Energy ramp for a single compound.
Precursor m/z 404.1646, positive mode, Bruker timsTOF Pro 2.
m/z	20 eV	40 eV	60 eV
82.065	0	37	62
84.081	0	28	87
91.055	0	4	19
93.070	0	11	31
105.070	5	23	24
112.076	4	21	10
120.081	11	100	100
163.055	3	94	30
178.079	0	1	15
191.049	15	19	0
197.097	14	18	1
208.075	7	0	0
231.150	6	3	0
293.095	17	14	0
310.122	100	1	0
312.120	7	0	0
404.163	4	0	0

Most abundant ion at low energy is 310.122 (C14H20N3O3S+); at high energy it is 120.081 (C8H10N+).
Question: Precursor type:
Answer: [M+H]+
Question: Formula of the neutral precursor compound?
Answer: C20H25N3O4S
Question: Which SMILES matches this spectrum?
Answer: NS(=O)(=O)N1CCC(C(=O)NCc2ccccc2COc2ccccc2)CC1
